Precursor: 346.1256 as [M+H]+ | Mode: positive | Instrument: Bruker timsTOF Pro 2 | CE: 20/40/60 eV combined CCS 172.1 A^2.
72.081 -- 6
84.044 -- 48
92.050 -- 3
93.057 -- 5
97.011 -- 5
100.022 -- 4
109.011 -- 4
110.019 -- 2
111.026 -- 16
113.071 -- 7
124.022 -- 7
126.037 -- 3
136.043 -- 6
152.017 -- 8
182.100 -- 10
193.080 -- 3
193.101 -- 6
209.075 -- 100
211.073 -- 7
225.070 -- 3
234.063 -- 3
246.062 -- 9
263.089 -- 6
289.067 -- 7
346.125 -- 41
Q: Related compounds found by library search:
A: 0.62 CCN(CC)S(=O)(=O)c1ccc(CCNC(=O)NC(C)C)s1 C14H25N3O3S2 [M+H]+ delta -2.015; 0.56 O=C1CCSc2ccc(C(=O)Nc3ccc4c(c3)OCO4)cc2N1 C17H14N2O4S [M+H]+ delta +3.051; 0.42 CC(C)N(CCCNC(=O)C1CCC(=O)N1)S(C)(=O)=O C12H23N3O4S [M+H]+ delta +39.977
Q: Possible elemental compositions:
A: C14H23N3O3S2 (+0.7 ppm), C16H18F3NO4 (-1.4 ppm), C12H14F3N7O2 (+6.4 ppm), C14H20FN3O4S (+7.2 ppm); 68 CHNOPSFCl formulas within 10 ppm
Q: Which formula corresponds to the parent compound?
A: C14H23N3O3S2
Q: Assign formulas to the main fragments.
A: 209.075 C10H13N2OS+, 111.026 C6H7S+, 84.044 C4H6NO+
Q: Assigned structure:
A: O=S(=O)(c1ccc(CCNC(=O)N2CCC2)s1)N(CC)CC
